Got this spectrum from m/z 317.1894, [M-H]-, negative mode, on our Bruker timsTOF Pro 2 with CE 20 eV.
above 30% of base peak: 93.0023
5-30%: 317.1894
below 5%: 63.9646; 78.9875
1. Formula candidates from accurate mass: C17H31ClO3 (+1.6 ppm), C15H30N2O3S (-3.3 ppm), C10H25F3N6O2 (-7.6 ppm), C20H27FO2 (-8.9 ppm); 16 CHNOPSFCl formulas within 10 ppm
2. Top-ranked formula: C15H30N2O3S
3. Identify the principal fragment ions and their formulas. 93.0023 C2H5O2S-, 78.9875 CH3O2S-
4. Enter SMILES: CC(C)CCC1CCCCN1C(=O)NC(C)CS(C)(=O)=O
